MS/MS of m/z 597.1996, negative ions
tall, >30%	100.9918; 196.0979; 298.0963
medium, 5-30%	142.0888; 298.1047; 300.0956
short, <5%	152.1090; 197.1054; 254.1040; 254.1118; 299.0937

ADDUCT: [2M-H]-
FORMULA: C13H18ClN3O3
FRAGMENTS: 298.0963 C13H17ClN3O3-; 196.0979 C10H14NO3-; 152.1090 C9H14NO-; 142.0888 C7H12NO2-; 100.9918 C3H2ClN2-
SMILES: CC1CCC(C(=O)O)CN1C(=O)CCn1cc(Cl)cn1
INSTRUMENT: Bruker timsTOF Pro 2
COLLISION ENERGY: stepped 20/40/60 eV
CCS: 240.3
